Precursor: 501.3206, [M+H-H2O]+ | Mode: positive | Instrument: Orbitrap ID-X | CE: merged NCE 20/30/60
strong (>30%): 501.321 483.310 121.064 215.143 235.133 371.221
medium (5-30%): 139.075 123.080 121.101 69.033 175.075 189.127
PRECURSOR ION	C30H45O6+
NEUTRAL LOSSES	H2O (water) to 483.310
FORMULA	C30H46O7
RDBE	8
SMILES	CC(CC(=O)CC(C)C1CC(O)C2(C)C3=C(C(=O)CC12C)C1(C)CCC(O)C(C)(C)C1CC3O)C(=O)O
NAME	Ganoderic Acid C2
REPORTED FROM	Ganoderma lucidum
